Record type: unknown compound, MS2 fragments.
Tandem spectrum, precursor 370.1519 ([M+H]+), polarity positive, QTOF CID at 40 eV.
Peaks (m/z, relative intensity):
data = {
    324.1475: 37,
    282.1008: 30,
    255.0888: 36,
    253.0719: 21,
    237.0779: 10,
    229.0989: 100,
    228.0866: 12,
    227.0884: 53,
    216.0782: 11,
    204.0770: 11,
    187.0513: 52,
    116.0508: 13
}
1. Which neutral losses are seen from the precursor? CH2O2 (formic acid (or H2O + CO)) to 324.1475
2. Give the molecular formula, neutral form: C18H19N5O4
3. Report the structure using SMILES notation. C(=O)(Nc1cnn(CC(=O)O)c1)c1cc(C2CC2)nc2onc(C(C)C)c12
